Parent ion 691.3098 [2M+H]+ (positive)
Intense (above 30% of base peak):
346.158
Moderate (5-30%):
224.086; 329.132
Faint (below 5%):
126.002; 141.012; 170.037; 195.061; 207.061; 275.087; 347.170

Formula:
C18H23N3O2S
Annotated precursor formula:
C36H47N6O4S2+
Major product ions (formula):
346.158 C18H24N3O2S+; 224.086 C10H14N3OS+
Give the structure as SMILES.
Cc1ccc(C)c(OC2CCN(C(=O)c3csc(CN)n3)CC2)c1
Instrument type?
Bruker timsTOF Pro 2
CE:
40 eV
Collision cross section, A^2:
271.2
